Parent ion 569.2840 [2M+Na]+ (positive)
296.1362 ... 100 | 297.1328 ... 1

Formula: C15H19N3O2
Fragments: 296.1362 C15H19N3NaO2+
Instrument: Bruker timsTOF Pro 2
Collision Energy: 20 eV
Ccs: 241.7
